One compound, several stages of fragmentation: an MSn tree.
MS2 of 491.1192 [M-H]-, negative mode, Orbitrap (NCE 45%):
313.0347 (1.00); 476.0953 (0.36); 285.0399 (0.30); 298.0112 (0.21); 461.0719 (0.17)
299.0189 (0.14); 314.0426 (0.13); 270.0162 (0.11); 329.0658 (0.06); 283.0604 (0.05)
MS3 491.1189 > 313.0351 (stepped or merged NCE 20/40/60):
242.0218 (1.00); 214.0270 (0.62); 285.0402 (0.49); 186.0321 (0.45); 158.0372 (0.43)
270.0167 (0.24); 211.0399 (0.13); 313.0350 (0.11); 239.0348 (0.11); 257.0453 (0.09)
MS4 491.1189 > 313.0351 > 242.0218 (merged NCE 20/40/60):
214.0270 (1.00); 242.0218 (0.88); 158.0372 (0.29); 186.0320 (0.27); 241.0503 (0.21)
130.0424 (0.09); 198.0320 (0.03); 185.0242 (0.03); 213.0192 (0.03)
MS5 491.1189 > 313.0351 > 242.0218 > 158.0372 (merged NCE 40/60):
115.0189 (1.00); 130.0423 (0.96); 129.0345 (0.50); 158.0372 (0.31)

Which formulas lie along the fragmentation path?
C23H23O12- -(C7H14O5)-> C16H9O7-
So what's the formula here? C23H24O12. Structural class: Anthracenes. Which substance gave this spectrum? 3-(beta-D-Glucopyranosyloxy)-1,7-dihydroxy-2,8-dimethoxy-6-methyl-9,10-anthracenedione. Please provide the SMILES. COc1c(OC2OC(CO)C(O)C(O)C2O)cc2c(c1O)C(=O)c1c(cc(C)c(O)c1OC)C2=O.
